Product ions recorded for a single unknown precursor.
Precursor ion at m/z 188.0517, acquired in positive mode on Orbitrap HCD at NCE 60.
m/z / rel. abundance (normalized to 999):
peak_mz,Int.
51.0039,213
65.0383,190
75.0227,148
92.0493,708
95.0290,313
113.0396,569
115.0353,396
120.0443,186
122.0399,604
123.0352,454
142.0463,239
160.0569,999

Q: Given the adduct [M+H]+, what is the neutral mass? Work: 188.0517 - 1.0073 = 187.0444 Da.
Formula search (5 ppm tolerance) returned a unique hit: C8H7F2NO2 [-0.3 ppm; RDBE 5].
Assigned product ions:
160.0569 C7H8F2NO+, loss of carbon monoxide (CO)
142.0463 C7H6F2N+, loss of formic acid (or H2O + CO) (CH2O2)
122.0399 C7H5FN+, loss of CH3FO2
92.0493 C6H6N+, loss of C2H2F2O2
51.0039 CHF2+, loss of C7H7NO2
Putative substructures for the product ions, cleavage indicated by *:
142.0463 *c1cc(C)c(C(F)F)cn1
92.0493 *c1cc(C)c(*)cn1
Compound: Cc1cc(C(=O)O)ncc1C(F)F; Formula: C8H7F2NO2
